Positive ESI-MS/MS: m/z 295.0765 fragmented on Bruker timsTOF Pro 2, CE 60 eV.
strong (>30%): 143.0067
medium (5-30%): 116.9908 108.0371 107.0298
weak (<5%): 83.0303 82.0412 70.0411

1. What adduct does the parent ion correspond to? [M+H]+
2. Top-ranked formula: C13H12ClFN4O
3. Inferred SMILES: c1(CC(=O)N2CCn3cnnc3C2)c(F)cccc1Cl
4. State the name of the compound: 2-(2-chloro-6-fluorophenyl)-1-{5H,6H,7H,8H-[1,2,4]triazolo[4,3-a]pyrazin-7-yl}ethan-1-one
